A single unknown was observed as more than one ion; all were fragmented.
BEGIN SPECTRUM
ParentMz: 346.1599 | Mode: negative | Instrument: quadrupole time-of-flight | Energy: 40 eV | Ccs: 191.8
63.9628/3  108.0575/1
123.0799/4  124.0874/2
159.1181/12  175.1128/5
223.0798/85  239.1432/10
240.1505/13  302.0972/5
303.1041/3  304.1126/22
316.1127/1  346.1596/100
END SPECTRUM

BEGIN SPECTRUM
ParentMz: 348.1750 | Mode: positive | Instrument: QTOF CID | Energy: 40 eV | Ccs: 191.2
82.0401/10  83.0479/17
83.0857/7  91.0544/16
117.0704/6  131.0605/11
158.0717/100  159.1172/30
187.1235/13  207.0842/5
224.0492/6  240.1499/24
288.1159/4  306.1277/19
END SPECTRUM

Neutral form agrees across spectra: 347.1672 from 346.1599 as [M-H]-; 347.1677 from 348.1750 as [M+H]+.
Q: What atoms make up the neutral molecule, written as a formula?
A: C18H25N3O2S
Q: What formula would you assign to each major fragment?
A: from the [M+H]+ precursor, 306.1277 C15H20N3O2S+; 159.1172 C12H15+; 91.0544 C7H7+; 83.0857 C6H11+; 82.0401 C3H4N3+
Q: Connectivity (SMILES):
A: CC(C)n1nccc1NS(=O)(=O)c1ccc(C2CCCCC2)cc1
